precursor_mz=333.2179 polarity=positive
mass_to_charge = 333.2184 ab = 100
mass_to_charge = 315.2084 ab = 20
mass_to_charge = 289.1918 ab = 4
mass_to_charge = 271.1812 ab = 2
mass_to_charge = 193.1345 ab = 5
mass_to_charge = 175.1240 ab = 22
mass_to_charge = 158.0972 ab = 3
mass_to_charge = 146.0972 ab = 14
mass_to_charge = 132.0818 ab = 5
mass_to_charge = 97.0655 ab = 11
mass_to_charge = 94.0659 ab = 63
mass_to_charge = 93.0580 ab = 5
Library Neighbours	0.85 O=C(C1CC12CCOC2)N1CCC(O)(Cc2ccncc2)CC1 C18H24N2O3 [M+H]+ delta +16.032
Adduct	[M+H]+
Formula	C19H28N2O3
Fragments	315.2084 C19H27N2O2+; 175.1240 C11H15N2+; 146.0972 C10H12N+; 97.0655 C6H9O+; 94.0659 C6H8N+
Neutral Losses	H2O (water) to 315.2084
Groups	amide; alcohol; pyridine; piperidine
Smiles	CC1OC(C)C(C(=O)N2CCC(O)(Cc3ccncc3)CC2)C1C
Name	4-[(pyridin-4-yl)methyl]-1-(2,4,5-trimethyloxolane-3-carbonyl)piperidin-4-ol
Instrument	Bruker timsTOF Pro 2
Collision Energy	stepped 20/40/60 eV
Ccs	191.6
